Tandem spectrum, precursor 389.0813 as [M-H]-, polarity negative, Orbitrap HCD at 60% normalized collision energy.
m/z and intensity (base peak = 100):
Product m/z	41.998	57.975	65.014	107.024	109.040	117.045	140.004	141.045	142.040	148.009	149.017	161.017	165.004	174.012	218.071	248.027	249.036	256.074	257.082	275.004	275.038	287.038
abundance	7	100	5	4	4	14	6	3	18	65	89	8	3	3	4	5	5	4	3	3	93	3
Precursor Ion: C19H13N6O2S-
Fragments: 149.017 C7H5N2S-, 148.009 C7H4N2S-, 117.045 C7H5N2-
Formula: C19H14N6O2S
Smiles: CCOC(=O)c1nnn2c1nc(Sc1nc3ccccc3[nH]1)c1ccccc12
Name: ethyl 5-(1H-benzimidazol-2-ylsulfanyl)[1,2,3]triazolo[1,5-a]quinazoline-3-carboxylate
